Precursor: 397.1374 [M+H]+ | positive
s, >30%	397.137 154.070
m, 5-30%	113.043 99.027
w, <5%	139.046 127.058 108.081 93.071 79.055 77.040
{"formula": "C17H24N4O3S2", "fragments": "154.070 C8H12NS+; 139.046 C7H9NS+", "groups": "sulfonamide; thiazole; pyrimidine", "smiles": "CCS(=O)(=O)N1CCc2c(ncn(Cc3nc(C(C)(C)C)cs3)c2=O)C1", "instrument": "Bruker timsTOF Pro 2", "collision_energy": "stepped 20/40/60 eV", "ccs": "191.2"}
